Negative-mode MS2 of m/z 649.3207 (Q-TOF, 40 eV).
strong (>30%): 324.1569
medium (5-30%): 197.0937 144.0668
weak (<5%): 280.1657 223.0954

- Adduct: [2M-H]-
- Provide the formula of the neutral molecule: C15H23N3O5
- Label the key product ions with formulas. 324.1569 C15H22N3O5-, 280.1657 C14H22N3O3-, 144.0668 C6H10NO3-
- How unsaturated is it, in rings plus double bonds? 6
- Connectivity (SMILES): CC(C)(C)c1noc(CCC(=O)N2CCOC(CC(=O)O)C2)n1
- Best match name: 2-{4-[3-(3-tert-butyl-1,2,4-oxadiazol-5-yl)propanoyl]morpholin-2-yl}acetic acid
